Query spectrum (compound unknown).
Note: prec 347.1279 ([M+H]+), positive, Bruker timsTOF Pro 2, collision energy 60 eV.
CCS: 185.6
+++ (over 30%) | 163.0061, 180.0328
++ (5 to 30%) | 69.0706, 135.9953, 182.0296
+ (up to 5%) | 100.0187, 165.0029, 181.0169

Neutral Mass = 346.1197
Precursor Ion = C17H20ClN4O2+
Fragments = 180.0328 C8H7ClN3+, 163.0061 C8H4ClN2+, 69.0706 C5H9+
Formula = C17H19ClN4O2
Rdbe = 10
Groups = amide, pyridine, aryl chloride
Smiles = CC(NC(=O)C1CCCC1)C(=O)Nc1ccc2cc(Cl)cnc2n1
